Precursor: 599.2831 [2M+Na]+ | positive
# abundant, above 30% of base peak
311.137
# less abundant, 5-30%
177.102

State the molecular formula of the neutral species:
C16H20N2O3
Fragment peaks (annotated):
311.137 C16H20N2NaO3+, 177.102 C10H13N2O+
Annotated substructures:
amide, phenol, benzene ring, pyrrolidine
Best-matching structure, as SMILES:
O=C(NC1CC1)C1CCCN1C(=O)Cc1ccccc1O
Which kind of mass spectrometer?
Bruker timsTOF Pro 2
CE:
40 eV
Collision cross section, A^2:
233.3
